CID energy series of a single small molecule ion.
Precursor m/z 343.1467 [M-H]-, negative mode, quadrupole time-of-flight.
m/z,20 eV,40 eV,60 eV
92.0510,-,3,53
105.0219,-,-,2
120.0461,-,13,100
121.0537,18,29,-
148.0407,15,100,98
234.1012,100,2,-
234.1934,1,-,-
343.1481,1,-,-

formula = C19H21FN2O3
smiles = CCC(=O)NCC(=O)Nc1ccc(OCc2cccc(F)c2)cc1C
name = N-[({4-[(3-fluorophenyl)methoxy]-2-methylphenyl}carbamoyl)methyl]propanamide
